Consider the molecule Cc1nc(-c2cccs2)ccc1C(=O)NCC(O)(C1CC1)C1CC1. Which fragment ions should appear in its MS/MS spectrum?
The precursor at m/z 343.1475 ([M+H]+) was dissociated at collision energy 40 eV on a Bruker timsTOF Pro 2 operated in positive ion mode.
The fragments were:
BEGIN PEAKS
124.112,0.021 [C8H14N+]
147.027,0.066
173.030,0.025 [C10H7NS+]
174.038,0.577 [C10H8NS+]
202.033,1.000 [C11H8NOS+]
204.032,0.068
219.059,0.084 [C11H11N2OS+]
229.044,0.026 [C12H9N2OS+]
325.138,0.035 [C19H21N2OS+]
END PEAKS
CCS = 189.3
